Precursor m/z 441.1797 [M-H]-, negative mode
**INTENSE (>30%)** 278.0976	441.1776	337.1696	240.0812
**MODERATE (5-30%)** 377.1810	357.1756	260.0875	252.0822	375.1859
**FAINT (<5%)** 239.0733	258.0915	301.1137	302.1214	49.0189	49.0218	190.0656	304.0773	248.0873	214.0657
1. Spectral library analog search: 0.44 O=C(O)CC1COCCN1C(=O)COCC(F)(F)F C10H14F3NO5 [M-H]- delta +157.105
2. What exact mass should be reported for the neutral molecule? 442.1868
3. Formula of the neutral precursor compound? C25H25F3N2O2
4. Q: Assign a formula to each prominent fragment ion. 357.1756 C24H22FN2-; 260.0875 C18H11FN-
5. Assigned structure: CC1Cc2c([nH]c3ccccc23)C(c2c(F)cc(C=CC(=O)O)cc2F)N1CC(C)(C)F
6. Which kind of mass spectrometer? Orbitrap ID-X
7. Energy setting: NCE 20/30/60 merged
